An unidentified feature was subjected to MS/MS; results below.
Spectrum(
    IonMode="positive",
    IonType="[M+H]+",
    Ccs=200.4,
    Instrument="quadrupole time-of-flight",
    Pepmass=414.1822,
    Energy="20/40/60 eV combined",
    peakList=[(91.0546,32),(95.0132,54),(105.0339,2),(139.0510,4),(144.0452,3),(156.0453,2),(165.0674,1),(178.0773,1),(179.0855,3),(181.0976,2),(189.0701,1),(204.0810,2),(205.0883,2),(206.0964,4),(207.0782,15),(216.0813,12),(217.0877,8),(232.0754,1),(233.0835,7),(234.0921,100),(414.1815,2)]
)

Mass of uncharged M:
413.1739
Which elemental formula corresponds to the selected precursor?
C25H24N3O3+
List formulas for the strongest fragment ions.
234.0921 C16H12NO+, 233.0835 C16H11NO+, 216.0813 C16H10N+, 207.0782 C10H11N2O3+, 206.0964 C15H12N+, 139.0510 C6H7N2O2+, 95.0132 C5H3O2+, 91.0546 C7H7+
Any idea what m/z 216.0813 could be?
C16H10N+
Lost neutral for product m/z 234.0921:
C9H12N2O2
Which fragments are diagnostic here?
91.0546 = benzyl/tropylium
Empirical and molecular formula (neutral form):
C25H23N3O3
How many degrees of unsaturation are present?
16
Which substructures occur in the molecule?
amide, benzene ring, indole, piperazine, furan
Deduced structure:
c1ccc2c(c1)cc(C(=O)N1CCN(C(=O)c3ccco3)CC1)n2Cc1ccccc1
